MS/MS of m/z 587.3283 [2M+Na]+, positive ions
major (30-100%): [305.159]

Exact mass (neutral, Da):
282.1692
What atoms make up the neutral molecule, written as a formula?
C13H22N4O3
Fragment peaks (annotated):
305.159 C13H22N4NaO3+
Instrument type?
Bruker timsTOF Pro 2
Which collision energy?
20 eV
Collision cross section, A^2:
245.8
